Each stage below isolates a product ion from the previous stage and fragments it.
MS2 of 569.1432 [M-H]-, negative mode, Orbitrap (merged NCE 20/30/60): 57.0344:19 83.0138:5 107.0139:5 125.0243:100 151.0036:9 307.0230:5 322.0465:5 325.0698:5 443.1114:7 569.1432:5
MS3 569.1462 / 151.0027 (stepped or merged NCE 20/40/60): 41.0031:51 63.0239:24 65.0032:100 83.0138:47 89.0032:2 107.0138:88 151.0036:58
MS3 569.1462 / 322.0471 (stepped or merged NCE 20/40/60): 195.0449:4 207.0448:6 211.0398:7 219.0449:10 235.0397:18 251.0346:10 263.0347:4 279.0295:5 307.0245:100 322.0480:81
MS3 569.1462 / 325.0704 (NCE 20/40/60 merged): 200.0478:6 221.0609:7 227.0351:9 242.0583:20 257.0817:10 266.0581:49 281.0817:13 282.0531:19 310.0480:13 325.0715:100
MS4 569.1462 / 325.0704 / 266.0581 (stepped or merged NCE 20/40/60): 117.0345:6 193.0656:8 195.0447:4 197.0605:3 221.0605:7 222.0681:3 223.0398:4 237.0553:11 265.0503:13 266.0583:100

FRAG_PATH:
C32H25O10-, minus C25H22O6 gives C7H3O4-
C32H25O10-, minus C14H15O4 gives C18H10O6-
C32H25O10-, minus C14H12O4 gives C18H13O6-, minus C2H3O2 gives C16H10O4-
FORMULA	C32H26O10
NP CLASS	Shikimates and Phenylpropanoids / Flavonoids
SMILES	COc1ccc(C2Oc3cc(O)cc(O)c3C(=O)C2C2C(=O)c3c(O)cc(O)cc3OC2c2ccc(OC)cc2)cc1
NAME	(-)-CHAMAEJASMENIN B
